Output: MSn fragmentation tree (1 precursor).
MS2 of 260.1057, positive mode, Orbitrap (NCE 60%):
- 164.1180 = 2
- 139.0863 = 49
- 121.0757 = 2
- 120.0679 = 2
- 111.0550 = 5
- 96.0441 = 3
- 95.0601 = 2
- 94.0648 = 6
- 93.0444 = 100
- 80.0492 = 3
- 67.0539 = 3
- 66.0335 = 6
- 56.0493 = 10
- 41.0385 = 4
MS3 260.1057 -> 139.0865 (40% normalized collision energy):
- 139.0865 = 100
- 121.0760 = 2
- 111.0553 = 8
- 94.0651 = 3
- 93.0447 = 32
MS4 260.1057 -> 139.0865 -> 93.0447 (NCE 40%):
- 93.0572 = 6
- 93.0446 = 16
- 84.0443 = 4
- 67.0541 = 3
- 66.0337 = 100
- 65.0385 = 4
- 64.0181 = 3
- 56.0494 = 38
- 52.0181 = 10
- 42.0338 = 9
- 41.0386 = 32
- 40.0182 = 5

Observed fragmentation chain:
C10H18N3O3S+ -(C3H7NO2S)-> C7H11N2O+ -(C2H6O)-> C5H5N2+
Q: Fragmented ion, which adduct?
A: [M+H]+
Q: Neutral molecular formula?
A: C10H17N3O3S
Q: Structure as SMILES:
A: CCNS(=O)(=O)c1cc(NCCOC)ccn1
Q: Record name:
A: N-ethyl-4-[(2-methoxyethyl)amino]pyridine-2-sulfonamide
